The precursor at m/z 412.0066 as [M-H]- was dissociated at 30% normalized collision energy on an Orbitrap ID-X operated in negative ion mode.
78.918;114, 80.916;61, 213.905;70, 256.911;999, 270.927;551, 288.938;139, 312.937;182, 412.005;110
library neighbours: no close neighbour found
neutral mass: 413.0142
formula: C16H17BrClN3O3
diagnostic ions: 78.918 = bromide
class: Diazanaphthalenes / Benzodiazines
np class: Alkaloids; Anthranilic acid alkaloids
smiles: O=C(CC1NCCCC1O)Cn1cnc2cc(Br)c(Cl)cc2c1=O
name: Halofuginone
reported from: Hydrangea febrifuga
